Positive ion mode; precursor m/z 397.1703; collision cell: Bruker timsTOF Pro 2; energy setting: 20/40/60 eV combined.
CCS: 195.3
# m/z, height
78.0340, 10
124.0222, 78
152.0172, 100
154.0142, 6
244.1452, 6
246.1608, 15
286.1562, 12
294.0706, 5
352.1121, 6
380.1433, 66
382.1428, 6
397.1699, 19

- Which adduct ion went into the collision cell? [M+H]+
- Neutral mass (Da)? 396.1620
- Assigned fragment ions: 380.1433 C21H22N3O2S+, 152.0172 C7H6NOS+, 124.0222 C6H6NS+
- Mass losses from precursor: H3N (ammonia) to 380.1433
- What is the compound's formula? C21H24N4O2S
- What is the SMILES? N#Cc1c2c(n(CC3CCCO3)c1NC(=O)CSc1ccccn1)CCCC2
